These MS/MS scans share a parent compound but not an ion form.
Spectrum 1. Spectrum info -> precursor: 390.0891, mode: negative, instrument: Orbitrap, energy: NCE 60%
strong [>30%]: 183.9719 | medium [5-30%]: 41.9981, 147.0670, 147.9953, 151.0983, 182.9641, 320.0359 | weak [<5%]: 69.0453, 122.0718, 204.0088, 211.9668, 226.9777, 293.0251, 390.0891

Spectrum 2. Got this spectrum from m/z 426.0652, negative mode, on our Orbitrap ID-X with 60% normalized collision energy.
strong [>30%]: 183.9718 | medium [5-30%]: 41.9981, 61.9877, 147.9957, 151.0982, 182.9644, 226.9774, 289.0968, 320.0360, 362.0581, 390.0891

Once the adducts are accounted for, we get 391.0964 from 390.0891 as [M-H]-, 391.0958 from 426.0652 as [M+Cl]-.
What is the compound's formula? C18H19Cl2N5O
Interpreted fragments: from the [M+Cl]- precursor, 390.0891 C18H18Cl2N5O-, 362.0581 C16H14Cl2N5O-, 226.9774 C9H5Cl2N2O-, 183.9718 C8H4Cl2N-, 151.0982 C7H11N4-
Proposed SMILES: c12cc(C(=O)N3CCC(c4nncn4CC)CC3)[nH]c1ccc(Cl)c2Cl
